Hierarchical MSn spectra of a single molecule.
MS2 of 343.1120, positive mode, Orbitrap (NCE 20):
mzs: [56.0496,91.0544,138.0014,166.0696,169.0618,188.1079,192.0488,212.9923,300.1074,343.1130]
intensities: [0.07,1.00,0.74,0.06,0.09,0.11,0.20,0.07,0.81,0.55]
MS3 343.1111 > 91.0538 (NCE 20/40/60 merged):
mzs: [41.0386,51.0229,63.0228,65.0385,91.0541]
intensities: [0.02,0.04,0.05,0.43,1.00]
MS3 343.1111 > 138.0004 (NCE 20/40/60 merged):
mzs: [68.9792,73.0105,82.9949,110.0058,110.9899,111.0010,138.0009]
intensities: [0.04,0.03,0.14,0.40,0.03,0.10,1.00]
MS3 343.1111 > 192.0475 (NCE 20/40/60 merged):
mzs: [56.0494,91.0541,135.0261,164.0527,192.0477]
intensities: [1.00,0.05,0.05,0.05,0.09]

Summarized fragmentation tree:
C18H19N2O3S+ -(C11H12N2O3S)-> C7H7+
C18H19N2O3S+ -(C12H15NO2)-> C6H4NOS+
C18H19N2O3S+ -(C8H9NO2)-> C10H10NOS+
ADDUCT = [M+H]+
FORMULA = C18H18N2O3S
SMILES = CC1=C(C(=O)OCc2ccccc2)C(c2ccsc2)NC(=O)N1C
